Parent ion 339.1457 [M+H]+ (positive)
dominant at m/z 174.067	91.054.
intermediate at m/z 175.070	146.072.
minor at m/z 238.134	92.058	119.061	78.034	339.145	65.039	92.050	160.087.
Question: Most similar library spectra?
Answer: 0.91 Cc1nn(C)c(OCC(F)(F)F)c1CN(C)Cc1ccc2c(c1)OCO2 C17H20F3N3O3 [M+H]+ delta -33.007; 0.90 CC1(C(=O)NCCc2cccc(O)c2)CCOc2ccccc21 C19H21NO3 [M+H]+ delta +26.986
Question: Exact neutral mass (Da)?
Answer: 338.1379
Question: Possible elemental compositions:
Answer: C18H18N4O3 (+1.6 ppm), C16H23N2O4P (-3.3 ppm), C13H19ClN8O (+4.1 ppm), C12H19N8O2P (+4.6 ppm), C18H18F4N2 (-6.5 ppm); 54 CHNOPSFCl formulas within 10 ppm
Question: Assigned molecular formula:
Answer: C18H18N4O3
Question: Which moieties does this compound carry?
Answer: ester, amide, benzene ring, pyrazole, pyrimidine
Question: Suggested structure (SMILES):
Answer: Cc1cc(C)n2ncc(C(=O)NCC(=O)OCc3ccccc3)c2n1
Question: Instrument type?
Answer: Bruker timsTOF Pro 2
Question: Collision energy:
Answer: stepped 20/40/60 eV
Question: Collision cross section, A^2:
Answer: 185.8
